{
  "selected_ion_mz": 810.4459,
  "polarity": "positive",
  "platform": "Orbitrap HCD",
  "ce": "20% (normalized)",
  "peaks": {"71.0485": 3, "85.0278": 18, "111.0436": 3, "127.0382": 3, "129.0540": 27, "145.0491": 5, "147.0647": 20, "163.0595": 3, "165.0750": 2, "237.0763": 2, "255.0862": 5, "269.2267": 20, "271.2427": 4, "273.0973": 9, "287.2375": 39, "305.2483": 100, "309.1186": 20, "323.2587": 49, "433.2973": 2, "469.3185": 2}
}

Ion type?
[M+NH4]+
What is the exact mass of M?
792.4144
Assign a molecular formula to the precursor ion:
C38H68NO17+
Major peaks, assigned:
309.1186 C12H21O9+; 147.0647 C6H11O4+; 129.0540 C6H9O3+
Fragment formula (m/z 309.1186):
C12H21O9+
Which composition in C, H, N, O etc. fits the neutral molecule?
C38H64O17
Any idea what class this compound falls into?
Terpene glycosides
Structural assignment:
CC1OC(OC2C(CO)OC(OC3CCC4(C)C5CCC(C)(C(CO)OC6OC(CO)C(O)C(O)C6O)CC5=CCC4C3(C)C)C(O)C2O)C(O)C(O)C1O
